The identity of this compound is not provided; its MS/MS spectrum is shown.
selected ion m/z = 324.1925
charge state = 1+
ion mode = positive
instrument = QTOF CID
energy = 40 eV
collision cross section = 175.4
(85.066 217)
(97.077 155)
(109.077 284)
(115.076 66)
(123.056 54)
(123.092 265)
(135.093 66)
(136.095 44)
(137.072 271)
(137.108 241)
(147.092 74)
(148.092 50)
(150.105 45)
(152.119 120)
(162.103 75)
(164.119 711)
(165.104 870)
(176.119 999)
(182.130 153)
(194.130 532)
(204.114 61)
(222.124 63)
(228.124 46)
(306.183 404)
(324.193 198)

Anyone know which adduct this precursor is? [M+H]+. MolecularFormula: C16H25N3O4. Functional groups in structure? amide; imidazole. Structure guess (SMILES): CCn1ccnc1C1OCCC1NC(=O)COCC1CCCO1.
